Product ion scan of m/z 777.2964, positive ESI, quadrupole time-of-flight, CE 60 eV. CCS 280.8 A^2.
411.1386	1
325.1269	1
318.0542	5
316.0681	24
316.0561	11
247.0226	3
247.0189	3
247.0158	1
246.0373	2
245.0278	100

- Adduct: [2M+H]+
- Elemental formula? C20H24N2O4S
- Top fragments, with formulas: 245.0278 C13H9O3S+
- Anyone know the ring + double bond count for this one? 10
- Compound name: N-tert-butyl-2-{1-[5-(2,3-dihydro-1,4-benzodioxin-6-yl)thiophen-2-yl]-N-methylformamido}acetamide
- Proposed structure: N(C(=O)CN(C)C(=O)c1ccc(-c2ccc3c(c2)OCCO3)s1)C(C)(C)C
